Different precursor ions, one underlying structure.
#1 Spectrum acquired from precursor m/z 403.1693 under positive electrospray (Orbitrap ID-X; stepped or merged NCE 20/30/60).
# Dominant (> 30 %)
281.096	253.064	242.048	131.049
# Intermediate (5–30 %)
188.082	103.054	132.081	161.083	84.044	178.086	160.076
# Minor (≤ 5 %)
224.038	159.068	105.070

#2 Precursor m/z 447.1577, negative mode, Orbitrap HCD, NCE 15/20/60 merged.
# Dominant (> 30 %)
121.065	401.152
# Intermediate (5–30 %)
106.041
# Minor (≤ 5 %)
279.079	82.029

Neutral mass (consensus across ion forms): 402.1620 from 403.1693 as [M+H]+; 402.1595 from 447.1577 as [M+HCOO]-
State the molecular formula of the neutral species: C21H26N2O4S. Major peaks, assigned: from the [M+H]+ precursor, 281.096 C13H17N2O3S+, 253.064 C11H13N2O3S+, 132.081 C9H10N+, 131.049 C9H7O+, 103.054 C8H7+. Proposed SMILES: CCc1ccc(OCCCNS(=O)(=O)c2ccc(C3CNC(=O)C3)cc2)cc1.
